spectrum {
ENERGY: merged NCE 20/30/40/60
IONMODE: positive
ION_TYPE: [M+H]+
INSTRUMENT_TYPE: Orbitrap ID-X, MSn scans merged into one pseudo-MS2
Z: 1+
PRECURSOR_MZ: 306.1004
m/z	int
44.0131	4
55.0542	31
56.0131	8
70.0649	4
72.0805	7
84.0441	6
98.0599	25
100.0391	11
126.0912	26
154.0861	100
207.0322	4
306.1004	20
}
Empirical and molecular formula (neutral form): C15H16ClN3O2. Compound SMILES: O=C(CCc1nc(-c2ccc(Cl)cc2)no1)N1CCCC1.
